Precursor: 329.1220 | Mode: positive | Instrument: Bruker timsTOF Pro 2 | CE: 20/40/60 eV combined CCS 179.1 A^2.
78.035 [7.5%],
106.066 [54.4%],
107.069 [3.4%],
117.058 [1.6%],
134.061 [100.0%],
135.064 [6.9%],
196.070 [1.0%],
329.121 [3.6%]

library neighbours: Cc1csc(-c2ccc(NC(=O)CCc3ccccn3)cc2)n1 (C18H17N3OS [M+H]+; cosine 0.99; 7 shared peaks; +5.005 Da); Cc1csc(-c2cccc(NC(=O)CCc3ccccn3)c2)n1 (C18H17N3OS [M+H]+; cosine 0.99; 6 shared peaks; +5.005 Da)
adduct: [M+H]+
neutral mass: 328.1136
formula: C17H14F2N4O
fragments: 134.061 C8H8NO+
groups: amide, benzene ring, pyridine, pyrazole, aryl fluoride
smiles: c1ccc(CCC(=O)Nc2cc(-c3cccc(F)c3F)n[nH]2)nc1
